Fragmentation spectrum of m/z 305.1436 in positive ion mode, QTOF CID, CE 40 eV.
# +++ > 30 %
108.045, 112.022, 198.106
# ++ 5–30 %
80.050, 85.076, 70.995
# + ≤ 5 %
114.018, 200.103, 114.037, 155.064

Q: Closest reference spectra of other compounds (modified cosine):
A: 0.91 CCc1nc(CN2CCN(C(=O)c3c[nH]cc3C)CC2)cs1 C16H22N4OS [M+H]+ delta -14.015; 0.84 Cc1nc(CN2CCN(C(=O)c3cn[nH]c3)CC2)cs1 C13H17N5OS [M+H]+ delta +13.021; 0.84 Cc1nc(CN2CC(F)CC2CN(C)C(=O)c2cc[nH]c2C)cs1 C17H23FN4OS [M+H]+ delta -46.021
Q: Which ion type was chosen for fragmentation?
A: [M+H]+
Q: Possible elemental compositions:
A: C15H20N4OS (+1.8 ppm), C13H25N2O2PS (-3.7 ppm), C20H17FN2 (-4.1 ppm), C17H21ClN2O (+6.8 ppm); 31 CHNOPSFCl formulas within 10 ppm
Q: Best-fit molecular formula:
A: C15H20N4OS
Q: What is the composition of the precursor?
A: C15H21N4OS+
Q: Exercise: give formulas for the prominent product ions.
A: 198.106 C9H16N3S+, 112.022 C5H6NS+, 108.045 C6H6NO+, 85.076 C4H9N2+, 80.050 C5H6N+
Q: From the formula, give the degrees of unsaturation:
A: 8
Q: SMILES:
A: Cc1nc(CN2CCN(C(=O)c3c[nH]cc3C)CC2)cs1
